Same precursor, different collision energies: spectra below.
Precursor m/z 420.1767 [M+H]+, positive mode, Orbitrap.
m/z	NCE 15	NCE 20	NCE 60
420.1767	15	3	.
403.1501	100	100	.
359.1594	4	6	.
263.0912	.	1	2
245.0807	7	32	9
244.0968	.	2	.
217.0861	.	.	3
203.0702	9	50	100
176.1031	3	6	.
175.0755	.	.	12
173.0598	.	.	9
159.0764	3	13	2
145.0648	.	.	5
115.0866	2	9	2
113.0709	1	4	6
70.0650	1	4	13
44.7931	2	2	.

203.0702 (C12H11O3+) becomes the base peak at high energy, while 403.1501 (C20H23N2O7+) holds that role at low energy.
Q: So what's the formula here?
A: C20H25N3O7
Q: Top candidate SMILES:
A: COc1cc2oc(=O)cc(C)c2cc1CCC(=O)NC(CCCNC(N)=O)C(=O)O
Q: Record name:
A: EiM08-08815
